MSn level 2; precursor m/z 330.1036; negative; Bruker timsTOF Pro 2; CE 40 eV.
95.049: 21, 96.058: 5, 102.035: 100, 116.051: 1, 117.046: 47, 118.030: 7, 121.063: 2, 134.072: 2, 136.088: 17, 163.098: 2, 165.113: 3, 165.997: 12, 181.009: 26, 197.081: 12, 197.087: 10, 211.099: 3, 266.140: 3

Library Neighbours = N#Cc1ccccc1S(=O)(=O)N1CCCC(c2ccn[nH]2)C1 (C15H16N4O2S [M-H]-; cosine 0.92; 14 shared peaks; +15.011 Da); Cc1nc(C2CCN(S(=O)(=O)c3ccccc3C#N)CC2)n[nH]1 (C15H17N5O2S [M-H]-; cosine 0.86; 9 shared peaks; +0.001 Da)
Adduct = [M-H]-
Formula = C15H17N5O2S
Fragments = 181.009 C7H5N2O2S-; 117.046 C7H5N2-; 102.035 C7H4N-
Groups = nitrile, sulfonamide, benzene ring, piperidine
Smiles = Cc1nc(C2CCCN(S(=O)(=O)c3ccccc3C#N)C2)n[nH]1
